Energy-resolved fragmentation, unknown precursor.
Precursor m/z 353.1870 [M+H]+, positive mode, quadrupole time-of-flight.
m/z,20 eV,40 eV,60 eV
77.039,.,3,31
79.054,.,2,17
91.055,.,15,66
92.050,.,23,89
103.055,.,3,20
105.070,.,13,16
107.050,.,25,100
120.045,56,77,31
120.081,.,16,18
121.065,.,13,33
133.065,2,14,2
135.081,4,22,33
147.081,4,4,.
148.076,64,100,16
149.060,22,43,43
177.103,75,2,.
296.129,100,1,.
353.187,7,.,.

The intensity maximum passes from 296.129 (C18H18NO3+) at low energy to 107.050 (C7H7O+) at high energy.
Formula	C21H24N2O3
Smiles	CCOc1ccccc1CCC(=O)Nc1cccc(C(=O)NC2CC2)c1
Name	N-cyclopropyl-3-[3-(2-ethoxyphenyl)propanamido]benzamide
